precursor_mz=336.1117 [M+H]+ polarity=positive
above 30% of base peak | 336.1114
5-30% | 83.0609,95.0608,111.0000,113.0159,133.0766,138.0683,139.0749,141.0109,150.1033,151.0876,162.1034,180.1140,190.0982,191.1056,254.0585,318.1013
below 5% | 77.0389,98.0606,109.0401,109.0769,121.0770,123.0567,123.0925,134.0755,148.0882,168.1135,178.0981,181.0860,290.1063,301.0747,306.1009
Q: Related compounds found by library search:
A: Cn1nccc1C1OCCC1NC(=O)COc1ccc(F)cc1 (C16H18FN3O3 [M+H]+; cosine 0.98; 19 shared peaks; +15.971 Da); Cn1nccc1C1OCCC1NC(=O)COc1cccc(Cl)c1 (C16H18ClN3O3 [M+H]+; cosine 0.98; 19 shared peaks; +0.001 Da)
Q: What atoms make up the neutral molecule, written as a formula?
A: C16H18ClN3O3
Q: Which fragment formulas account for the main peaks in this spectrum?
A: 318.1013 C16H17ClN3O2+; 254.0585 C12H13ClNO3+; 180.1140 C9H14N3O+; 162.1034 C9H12N3+; 150.1033 C8H12N3+; 141.0109 C7H6ClO+; 111.0000 C6H4Cl+; 95.0608 C5H7N2+
Q: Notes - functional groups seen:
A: amide; benzene ring; pyrazole; aryl chloride
Q: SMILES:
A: Cn1nccc1C1OCCC1NC(=O)COc1ccc(Cl)cc1
Q: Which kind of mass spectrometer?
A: Bruker timsTOF Pro 2
Q: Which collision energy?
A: stepped 20/40/60 eV
Q: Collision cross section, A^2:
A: 180.1
